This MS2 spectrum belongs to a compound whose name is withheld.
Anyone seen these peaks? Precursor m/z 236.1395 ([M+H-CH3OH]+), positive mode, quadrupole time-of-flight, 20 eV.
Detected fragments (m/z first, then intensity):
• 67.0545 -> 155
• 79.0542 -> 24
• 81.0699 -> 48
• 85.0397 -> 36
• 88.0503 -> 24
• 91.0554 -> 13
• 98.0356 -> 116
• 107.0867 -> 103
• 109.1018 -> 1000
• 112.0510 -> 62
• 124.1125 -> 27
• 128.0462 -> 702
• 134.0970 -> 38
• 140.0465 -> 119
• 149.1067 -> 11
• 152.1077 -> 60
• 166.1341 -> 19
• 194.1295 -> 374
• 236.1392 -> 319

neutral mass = 267.1583
precursor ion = C12H18N3O2+
fragments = 194.1295 C10H16N3O+, 128.0462 C4H6N3O2+, 109.1018 C8H13+
formula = C13H21N3O3
rdbe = 5
groups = amide; methoxy
smiles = COC1(CNC(=O)c2noc(C)n2)CCCCCC1
name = N-[(1-methoxycycloheptyl)methyl]-5-methyl-1,2,4-oxadiazole-3-carboxamide
